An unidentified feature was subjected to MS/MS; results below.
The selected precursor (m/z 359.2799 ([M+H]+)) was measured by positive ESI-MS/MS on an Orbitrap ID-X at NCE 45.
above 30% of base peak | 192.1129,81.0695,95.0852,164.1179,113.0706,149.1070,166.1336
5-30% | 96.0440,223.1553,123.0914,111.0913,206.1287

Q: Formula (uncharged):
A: C21H34N4O
Q: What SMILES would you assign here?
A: O=C1CC(NC2CCC3(CCCC3)CC2)C(c2c(C)nn(C)c2C)N1C
